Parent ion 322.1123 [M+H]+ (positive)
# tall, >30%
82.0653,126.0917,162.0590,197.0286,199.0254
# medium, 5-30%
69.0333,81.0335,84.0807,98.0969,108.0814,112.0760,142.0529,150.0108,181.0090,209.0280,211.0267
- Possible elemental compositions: C13H20FNO5S (+1.3 ppm), C16H17ClFN3O (+1.9 ppm), C10H19ClF3N3O3 (-5.2 ppm), C11H23ClF2NO3P (-6.8 ppm); 50 CHNOPSFCl formulas within 10 ppm
- Composition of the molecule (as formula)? C16H17ClFN3O
- Which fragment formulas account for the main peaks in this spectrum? 197.0286 C9H7ClFN2+, 126.0917 C7H12NO+, 82.0653 C5H8N+
- Are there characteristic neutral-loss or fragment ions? 84.0807 = tetrahydropyridinium (piperidine type)
- Please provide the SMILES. c1(Cl)cc(F)c2nccc(NCC3CCN(C)C(=O)C3)c2c1
- MS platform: Bruker timsTOF Pro 2
- Energy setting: 60 eV
- CCS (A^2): 168.1
